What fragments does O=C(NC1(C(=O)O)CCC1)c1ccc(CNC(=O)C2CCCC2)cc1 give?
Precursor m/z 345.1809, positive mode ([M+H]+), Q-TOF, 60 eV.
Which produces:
strong (>30%): 69.0702 89.0387 106.0654 134.0605
medium (5-30%): 77.0385 79.0546 90.0463 105.0337 105.0708 116.0490 130.0654 230.1180
weak (<5%): 91.0538 97.0628 107.0499 133.0535
CCS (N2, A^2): 194.6
